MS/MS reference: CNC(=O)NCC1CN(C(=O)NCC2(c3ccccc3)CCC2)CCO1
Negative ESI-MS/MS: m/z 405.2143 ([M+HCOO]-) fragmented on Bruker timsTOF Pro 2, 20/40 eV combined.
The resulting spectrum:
ABUNDANT [>30%]: [172.108 [C7H14N3O2-], 359.208 [C19H27N4O3-], 405.215]
LESS ABUNDANT [5-30%]: [73.041 [C2H5N2O-], 172.113 [C12H14N-]]
LOW ABUNDANCE [<5%]: [84.008 [C3H2NO2-], 115.053 [C4H7N2O2-], 302.186 [C17H24N3O2-]]
